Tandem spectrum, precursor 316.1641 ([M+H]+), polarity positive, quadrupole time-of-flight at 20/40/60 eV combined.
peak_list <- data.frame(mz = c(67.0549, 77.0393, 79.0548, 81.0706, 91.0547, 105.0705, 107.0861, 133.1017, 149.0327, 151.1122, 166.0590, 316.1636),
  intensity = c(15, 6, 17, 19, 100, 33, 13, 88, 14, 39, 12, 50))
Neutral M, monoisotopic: 315.1558. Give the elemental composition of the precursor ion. C15H21F3N3O+. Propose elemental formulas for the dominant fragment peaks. 151.1122 C10H15O+, 133.1017 C10H13+, 91.0547 C7H7+, 81.0706 C6H9+, 79.0548 C6H7+. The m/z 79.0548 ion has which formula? C6H7+. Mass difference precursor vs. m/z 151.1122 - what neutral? C5H6F3N3. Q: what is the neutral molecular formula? C15H20F3N3O. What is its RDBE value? 6. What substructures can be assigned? amide, imidazole, trifluoromethyl. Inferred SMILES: O=C(NCc1ncc(C(F)(F)F)[nH]1)C1CC1C1CCCCC1. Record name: 2-cyclohexyl-N-{[4-(trifluoromethyl)-1H-imidazol-2-yl]methyl}cyclopropane-1-carboxamide.
